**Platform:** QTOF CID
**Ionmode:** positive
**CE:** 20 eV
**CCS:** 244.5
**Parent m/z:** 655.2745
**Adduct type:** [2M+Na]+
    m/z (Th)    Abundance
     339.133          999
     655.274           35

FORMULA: C17H20N2O4
RDBE: 9
